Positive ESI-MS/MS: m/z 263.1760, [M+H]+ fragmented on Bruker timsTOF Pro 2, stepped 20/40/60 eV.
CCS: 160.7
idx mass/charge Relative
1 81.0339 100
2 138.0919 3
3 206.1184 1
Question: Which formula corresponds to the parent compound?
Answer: C15H22N2O2
Question: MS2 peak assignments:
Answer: 81.0339 C5H5O+
Question: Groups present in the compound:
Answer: urea, furan
Question: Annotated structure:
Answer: O=C(NC1CC1)N(Cc1ccoc1)C1CCCCC1
